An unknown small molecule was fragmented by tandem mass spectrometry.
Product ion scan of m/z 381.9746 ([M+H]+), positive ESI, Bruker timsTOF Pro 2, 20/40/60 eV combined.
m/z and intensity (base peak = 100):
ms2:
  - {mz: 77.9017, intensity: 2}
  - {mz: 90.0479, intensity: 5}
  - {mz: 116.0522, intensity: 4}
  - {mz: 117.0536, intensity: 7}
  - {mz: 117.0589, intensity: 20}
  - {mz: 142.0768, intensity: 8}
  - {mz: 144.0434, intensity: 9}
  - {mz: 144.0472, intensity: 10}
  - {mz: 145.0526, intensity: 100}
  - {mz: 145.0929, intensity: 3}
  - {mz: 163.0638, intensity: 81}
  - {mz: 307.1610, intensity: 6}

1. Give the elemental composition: C15H12BrNO4S
2. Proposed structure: O=C(O)c1cccc2c1N(S(=O)(=O)c1ccc(Br)cc1)CC2
